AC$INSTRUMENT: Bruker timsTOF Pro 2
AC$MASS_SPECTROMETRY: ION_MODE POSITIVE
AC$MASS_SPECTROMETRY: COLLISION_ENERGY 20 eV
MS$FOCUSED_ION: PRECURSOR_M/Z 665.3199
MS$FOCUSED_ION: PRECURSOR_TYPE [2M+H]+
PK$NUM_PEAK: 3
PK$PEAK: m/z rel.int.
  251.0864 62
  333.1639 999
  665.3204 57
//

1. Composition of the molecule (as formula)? C18H24N2O2S
2. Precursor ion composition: C36H49N4O4S2+
